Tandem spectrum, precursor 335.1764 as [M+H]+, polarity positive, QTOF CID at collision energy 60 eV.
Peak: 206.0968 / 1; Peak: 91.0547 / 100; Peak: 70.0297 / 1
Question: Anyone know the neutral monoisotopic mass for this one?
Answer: 334.1681
Question: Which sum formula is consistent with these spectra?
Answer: C21H22N2O2
Question: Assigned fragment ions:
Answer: 91.0547 C7H7+
Question: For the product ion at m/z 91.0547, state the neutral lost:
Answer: C14H16N2O2
Question: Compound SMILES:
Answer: CC1CN(C(=O)c2cn(Cc3ccccc3)c3ccccc23)CCO1
